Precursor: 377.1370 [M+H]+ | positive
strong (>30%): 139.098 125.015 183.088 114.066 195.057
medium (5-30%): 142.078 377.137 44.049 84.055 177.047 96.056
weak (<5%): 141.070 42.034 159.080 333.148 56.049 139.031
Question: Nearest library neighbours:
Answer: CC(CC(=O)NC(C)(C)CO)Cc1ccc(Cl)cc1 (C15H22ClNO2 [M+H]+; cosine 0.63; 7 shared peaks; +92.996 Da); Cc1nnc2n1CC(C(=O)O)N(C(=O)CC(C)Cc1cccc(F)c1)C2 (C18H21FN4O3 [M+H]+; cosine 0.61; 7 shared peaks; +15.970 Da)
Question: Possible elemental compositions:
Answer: C18H29ClO2S2 (-0.1 ppm), C18H21ClN4O3 (-1.3 ppm), C19H16N6O3 (+3.5 ppm), C17H18F2N6S (+4.1 ppm); 65 CHNOPSFCl formulas within 5 ppm
Question: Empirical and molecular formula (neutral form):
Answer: C18H21ClN4O3
Question: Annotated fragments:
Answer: 195.057 C11H12ClO+; 183.088 C7H11N4O2+; 142.078 C11H10+; 139.098 C6H11N4+; 125.015 C7H6Cl+
Question: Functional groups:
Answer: carboxylic acid, amide, benzene ring, aryl chloride
Question: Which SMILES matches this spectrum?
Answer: c1cc(Cl)ccc1CC(C)CC(=O)N1Cc2nnc(C)n2CC1C(=O)O
Question: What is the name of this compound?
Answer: 7-[4-(4-chlorophenyl)-3-methylbutanoyl]-3-methyl-5H,6H,7H,8H-[1,2,4]triazolo[4,3-a]pyrazine-6-carboxylic acid
Question: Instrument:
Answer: Orbitrap ID-X
Question: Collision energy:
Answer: NCE 20/30/60 merged
